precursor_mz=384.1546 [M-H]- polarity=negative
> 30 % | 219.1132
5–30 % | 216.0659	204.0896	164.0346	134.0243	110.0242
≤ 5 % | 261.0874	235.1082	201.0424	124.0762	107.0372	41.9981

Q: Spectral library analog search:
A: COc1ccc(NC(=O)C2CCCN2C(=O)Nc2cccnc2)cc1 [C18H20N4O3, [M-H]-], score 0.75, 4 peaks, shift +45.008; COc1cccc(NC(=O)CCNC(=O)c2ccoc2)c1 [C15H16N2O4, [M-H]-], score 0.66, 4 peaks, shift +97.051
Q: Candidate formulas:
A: C13H20FN9O4 (-0.9 ppm), C12H24FN5O8 (+2.6 ppm), C15H29ClFN3O3S (+4.3 ppm), C20H23N3O5 (-4.9 ppm); 44 CHNOPSFCl formulas within 5 ppm
Q: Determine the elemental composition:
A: C20H23N3O5
Q: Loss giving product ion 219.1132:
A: C8H7NO3
Q: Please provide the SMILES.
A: C1CC(C(=O)Nc2ccc(OC)cc2)N(C(=O)C(C)NC(=O)c2ccco2)C1
Q: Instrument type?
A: Orbitrap ID-X
Q: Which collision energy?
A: NCE 30
